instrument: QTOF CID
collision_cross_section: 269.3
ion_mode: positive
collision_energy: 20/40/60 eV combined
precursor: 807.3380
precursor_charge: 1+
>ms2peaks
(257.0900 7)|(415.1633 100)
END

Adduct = [2M+Na]+
Formula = C23H24N2O4
Precursor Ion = C46H48N4NaO8+
Fragments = 415.1633 C23H24N2NaO4+, 257.0900 C12H14N2NaO3+
Smiles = Cc1c(C(C)NC(=O)COc2cccc(NC(=O)C3CC3)c2)oc2ccccc12
